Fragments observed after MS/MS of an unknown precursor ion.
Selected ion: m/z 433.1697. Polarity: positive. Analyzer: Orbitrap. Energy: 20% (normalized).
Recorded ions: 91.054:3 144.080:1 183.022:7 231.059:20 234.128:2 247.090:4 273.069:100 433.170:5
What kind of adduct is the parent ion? [M+H]+. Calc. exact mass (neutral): 432.1620. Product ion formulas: 273.069 C14H13N2O2S+; 231.059 C12H11N2OS+; 183.022 C7H7N2O2S+. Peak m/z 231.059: C12H11N2OS+. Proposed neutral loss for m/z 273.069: C10H12N2. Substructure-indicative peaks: 91.054 = benzyl/tropylium. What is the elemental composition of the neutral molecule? C24H24N4O2S. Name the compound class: Organoheterocyclic compounds > Indoles and derivatives > Indoles. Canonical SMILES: c1ccccc1CN(C(C)=O)c1nc(C)c(C(=O)NCCc2c[nH]c3ccccc23)s1.
